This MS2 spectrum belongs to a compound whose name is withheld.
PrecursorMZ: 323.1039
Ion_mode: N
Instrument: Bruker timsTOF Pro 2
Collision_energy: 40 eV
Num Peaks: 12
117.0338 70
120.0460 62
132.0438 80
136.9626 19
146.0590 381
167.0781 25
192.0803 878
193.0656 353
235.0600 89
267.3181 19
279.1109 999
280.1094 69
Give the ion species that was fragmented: [M-H]-
From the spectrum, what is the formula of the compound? C18H16N2O4
SMILES: O=C(O)c1ccc(C(=O)N2CCNC(=O)C2c2ccccc2)cc1
Substance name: 4-(3-oxo-2-phenylpiperazine-1-carbonyl)benzoic acid
